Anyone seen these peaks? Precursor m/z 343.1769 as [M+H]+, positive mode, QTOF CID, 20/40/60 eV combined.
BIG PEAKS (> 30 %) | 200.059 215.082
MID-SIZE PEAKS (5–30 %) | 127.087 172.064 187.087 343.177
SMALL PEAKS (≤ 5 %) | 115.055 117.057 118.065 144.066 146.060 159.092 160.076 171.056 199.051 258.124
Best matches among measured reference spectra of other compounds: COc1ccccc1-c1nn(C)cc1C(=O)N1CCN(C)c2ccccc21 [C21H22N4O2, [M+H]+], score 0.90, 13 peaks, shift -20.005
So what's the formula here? C18H22N4O3
Which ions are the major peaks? 215.082 C12H11N2O2+; 200.059 C11H8N2O2+; 187.087 C11H11N2O+
Does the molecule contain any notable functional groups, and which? amide, lactam, methoxy, benzene ring, piperazine, pyrazole
Proper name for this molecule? 4-[3-(2-methoxyphenyl)-1-methyl-1H-pyrazole-4-carbonyl]-1,3-dimethylpiperazin-2-one
Please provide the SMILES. COc1ccccc1-c1nn(C)cc1C(=O)N1CCN(C)C(=O)C1C
